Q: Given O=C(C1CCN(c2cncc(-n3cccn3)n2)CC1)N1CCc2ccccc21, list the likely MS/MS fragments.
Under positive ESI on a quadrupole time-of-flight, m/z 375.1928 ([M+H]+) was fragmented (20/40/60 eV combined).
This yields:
msms <- data.frame(mass = c(82.066, 93.045, 119.063, 120.056, 120.081, 128.050, 133.076, 145.051, 147.067, 160.087, 174.078, 200.094, 228.125, 238.109, 256.120, 375.193),
  intensity = c(4, 4, 4, 4, 5, 3, 5, 4, 5, 12, 63, 7, 42, 4, 51, 100),
  assignment = c("C5H8N+", NA, NA, "C6H6N3+", "C8H10N+", "C9H6N+", "C8H9N2+", "C7H5N4+", "C7H7N4+", "C9H10N3+", "C8H8N5+", "C10H10N5+", "C12H14N5+", "C13H12N5+", "C13H14N5O+", "C21H23N6O+"))
